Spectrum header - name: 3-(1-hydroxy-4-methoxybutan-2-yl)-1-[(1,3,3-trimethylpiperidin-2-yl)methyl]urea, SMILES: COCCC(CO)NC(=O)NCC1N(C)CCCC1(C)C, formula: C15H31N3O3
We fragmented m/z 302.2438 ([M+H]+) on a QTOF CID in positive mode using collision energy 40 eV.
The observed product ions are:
183.1496 100
140.1438 33
109.1014 6
157.1705 3
152.1075 3
126.1278 2
95.0494 2
CCS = 174.3
